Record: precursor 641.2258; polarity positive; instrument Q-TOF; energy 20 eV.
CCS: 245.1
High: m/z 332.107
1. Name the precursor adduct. [2M+Na]+
2. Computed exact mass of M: 309.1176
3. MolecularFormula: C16H17F2NO3
